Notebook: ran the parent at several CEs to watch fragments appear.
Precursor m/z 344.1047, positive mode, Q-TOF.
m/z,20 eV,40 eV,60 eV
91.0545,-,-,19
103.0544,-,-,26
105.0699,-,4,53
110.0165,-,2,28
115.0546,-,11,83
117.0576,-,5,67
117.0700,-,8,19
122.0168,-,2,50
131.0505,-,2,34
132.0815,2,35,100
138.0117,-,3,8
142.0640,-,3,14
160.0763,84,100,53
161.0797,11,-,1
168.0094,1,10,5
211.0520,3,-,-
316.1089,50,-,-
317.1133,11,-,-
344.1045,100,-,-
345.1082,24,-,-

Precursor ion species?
[M+H]+
Give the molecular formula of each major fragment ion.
316.1089 C16H15FN3O3+, 168.0094 C7H3FNO3+, 142.0640 C10H8N+, 117.0700 C9H9+, 117.0576 C8H7N+, 115.0546 C9H7+, 105.0699 C8H9+, 103.0544 C8H7+
Provide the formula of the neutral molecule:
C17H14FN3O4
Annotated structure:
CC(NC(=O)c1ccc([N+](=O)[O-])cc1F)c1ccc2c(c1)CC(=O)N2
